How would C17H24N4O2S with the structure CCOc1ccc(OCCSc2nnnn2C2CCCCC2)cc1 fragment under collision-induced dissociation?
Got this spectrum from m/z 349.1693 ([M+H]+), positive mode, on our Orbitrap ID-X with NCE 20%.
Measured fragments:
mz <- c(129.0229, 165.0910, 211.1014, 267.0912, 349.1690)
intensity <- c(100, 6, 9, 58, 26)
ion <- c("C3H5N4S+", "C10H13O2+", "C9H15N4S+", "C11H15N4O2S+", "C17H25N4O2S+")
